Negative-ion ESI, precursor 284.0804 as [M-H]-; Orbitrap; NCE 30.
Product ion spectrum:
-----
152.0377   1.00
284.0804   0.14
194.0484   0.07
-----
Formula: C10H12FN5O4
Class: Nucleosides, nucleotides, and analogues > Purine nucleosides
Smiles: Nc1nc(F)nc2c1ncn2C1OC(CO)C(O)C1O
Name: Fludarabine
